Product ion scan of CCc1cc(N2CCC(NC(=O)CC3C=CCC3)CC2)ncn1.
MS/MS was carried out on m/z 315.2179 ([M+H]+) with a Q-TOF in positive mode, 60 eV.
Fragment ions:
tall:
136.0872 [C7H10N3+]
medium:
67.0543 [C5H7+], 107.0605 [C6H7N2+], 108.0682 [C6H8N2+], 109.0757 [C6H9N2+], 121.0638 [C8H9O+], 123.0918 [C7H11N2+], 124.0877 [C6H10N3+], 135.0921 [C8H11N2+], 148.0875 [C8H10N3+], 150.1028 [C8H12N3+], 162.1025 [C9H12N3+], 190.1341 [C11H16N3+], 205.1451 [C11H17N4+]
short:
80.0493 [C5H6N+], 82.0655 [C5H8N+], 94.0526 [C5H6N2+], 147.0915 [C9H11N2+], 176.1189 [C10H14N3+], 188.1184 [C11H14N3+]
